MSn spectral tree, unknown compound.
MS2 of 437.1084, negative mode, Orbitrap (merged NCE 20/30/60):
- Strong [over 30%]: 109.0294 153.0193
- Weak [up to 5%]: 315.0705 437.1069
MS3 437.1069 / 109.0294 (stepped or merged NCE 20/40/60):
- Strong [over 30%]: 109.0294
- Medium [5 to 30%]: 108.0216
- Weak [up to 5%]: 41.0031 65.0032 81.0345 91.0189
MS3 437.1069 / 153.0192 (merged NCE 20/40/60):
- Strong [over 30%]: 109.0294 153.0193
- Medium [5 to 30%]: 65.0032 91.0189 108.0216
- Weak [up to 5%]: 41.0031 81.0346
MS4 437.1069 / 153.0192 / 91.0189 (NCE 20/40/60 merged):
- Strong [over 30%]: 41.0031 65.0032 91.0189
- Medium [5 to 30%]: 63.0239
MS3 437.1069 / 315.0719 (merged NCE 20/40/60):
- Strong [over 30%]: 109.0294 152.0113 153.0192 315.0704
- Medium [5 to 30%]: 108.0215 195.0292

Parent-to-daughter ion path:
C20H21O11-, minus C14H16O9 gives C6H5O2-
C20H21O11-, minus C13H16O7 gives C7H5O4-, minus CH2O3 gives C6H3O-
Question: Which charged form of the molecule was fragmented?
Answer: [M-H]-
Question: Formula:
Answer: C20H22O11
Question: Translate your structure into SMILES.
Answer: O=C(OCc1ccc(OC2OC(CO)C(O)C(O)C2O)c(O)c1)c1ccc(O)c(O)c1
Question: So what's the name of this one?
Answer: Oreganol
